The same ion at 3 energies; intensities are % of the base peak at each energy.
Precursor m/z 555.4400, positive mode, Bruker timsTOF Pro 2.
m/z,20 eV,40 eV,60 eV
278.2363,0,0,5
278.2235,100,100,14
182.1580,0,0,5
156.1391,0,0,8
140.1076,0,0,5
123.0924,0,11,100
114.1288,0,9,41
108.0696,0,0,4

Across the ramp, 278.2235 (C16H28N3O+) is the base peak at the low end and 123.0924 (C7H11N2+) at the high end.
1. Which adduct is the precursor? [2M+H]+
2. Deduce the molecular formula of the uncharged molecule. C16H27N3O
3. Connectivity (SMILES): CCC1CCCN(C(=O)CC(C)c2c(C)n[nH]c2C)C1
